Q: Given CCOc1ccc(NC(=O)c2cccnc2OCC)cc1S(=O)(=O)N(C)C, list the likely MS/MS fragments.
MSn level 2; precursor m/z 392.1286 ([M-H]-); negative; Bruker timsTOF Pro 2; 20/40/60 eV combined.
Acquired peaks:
# Ion m/z  Relative  annotation
106.0301  7.2  C6H4NO-
107.0374  17.9  C6H5NO-
134.0244  22.3  C7H4NO2-
169.9910  12.3
214.0408  19.4
228.0534  12.2
241.0275  26.0  C9H9N2O4S-
256.0850  24.3
363.0889  53.8  C16H17N3O5S-
364.0948  27.9  C16H18N3O5S-
392.1291  100.0  C18H22N3O5S-
